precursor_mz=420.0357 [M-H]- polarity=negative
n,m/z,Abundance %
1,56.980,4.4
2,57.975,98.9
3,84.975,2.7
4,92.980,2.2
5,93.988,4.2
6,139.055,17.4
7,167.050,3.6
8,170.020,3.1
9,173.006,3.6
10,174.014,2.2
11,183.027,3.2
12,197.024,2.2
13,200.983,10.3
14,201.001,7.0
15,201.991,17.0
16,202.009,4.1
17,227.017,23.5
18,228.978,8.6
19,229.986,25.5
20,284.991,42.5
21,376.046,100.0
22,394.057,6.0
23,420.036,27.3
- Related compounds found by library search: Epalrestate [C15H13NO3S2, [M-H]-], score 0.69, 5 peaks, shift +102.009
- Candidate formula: C22H15NO4S2
- Top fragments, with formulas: 376.046 C21H14NO2S2-, 284.991 C14H7NO2S2-, 57.975 CNS-
- Which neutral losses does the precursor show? CO2 (carbon dioxide) to 376.046
- Structure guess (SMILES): o1c(C=C2SC(=S)N(Cc3ccccc3)C2=O)ccc1-c1ccc(C(=O)O)cc1
- Title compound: Leukadherin-1
- MS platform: Orbitrap ID-X, MSn scans merged into one pseudo-MS2
- Energy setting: merged NCE 20/30/40/60
